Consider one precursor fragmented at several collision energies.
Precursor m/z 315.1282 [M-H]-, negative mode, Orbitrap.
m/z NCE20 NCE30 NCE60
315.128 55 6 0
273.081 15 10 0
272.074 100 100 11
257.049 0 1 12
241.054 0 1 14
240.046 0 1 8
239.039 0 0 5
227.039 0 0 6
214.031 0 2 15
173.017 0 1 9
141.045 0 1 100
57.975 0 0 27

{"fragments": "273.081 C13H13N4OS-, 272.074 C13H12N4OS-, 257.049 C12H9N4OS-, 241.054 C12H9N4S-", "formula": "C16H20N4OS", "smiles": "COCCn1c(SC(C)C)nnc1-c1c[nH]c2ccccc12"}
